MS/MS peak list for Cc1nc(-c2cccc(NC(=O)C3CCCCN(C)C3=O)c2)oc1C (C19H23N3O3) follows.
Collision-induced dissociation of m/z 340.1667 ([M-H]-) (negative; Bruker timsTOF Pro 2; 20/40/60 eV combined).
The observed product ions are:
81.0342	2	C5H5O-
117.0454	13
126.0920	52	C7H12NO-
187.0876	54	C11H11N2O-
340.1675	100	C19H22N3O3-
CCS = 194.1
